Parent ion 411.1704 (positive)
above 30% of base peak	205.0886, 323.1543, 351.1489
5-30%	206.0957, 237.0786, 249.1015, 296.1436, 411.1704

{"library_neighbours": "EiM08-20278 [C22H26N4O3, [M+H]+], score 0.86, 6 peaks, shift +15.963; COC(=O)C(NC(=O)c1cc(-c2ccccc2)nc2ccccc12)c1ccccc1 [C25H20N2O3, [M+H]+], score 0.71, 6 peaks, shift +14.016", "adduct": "[M+H]+", "neutral_mass": "410.1630", "formula": "C26H22N2O3", "fragments": "351.1489 C24H19N2O+, 323.1543 C23H19N2+, 205.0886 C15H11N+", "class": "Carboxylic acids and derivatives / Amino acids, peptides, and analogues", "groups": "ester, amide, methoxy, benzene ring, pyridine", "smiles": "COC(=O)C(Cc1ccccc1)NC(=O)c1cc(-c2ccccc2)nc2ccccc12", "instrument": "Orbitrap ID-X", "collision_energy": "NCE 45%"}
